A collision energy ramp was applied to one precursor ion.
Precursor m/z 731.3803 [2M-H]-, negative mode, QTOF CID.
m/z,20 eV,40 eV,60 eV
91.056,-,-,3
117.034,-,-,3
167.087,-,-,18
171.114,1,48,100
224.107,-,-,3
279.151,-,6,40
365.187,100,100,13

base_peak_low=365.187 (C22H25N2O3-); base_peak_high=171.114 (C8H15N2O2-)
What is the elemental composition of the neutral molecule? C22H26N2O3. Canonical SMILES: CC(CC(=O)O)N1CCN(C(=O)C(c2ccccc2)c2ccccc2)CC1. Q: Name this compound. 3-[4-(2,2-diphenylacetyl)piperazin-1-yl]butanoic acid.
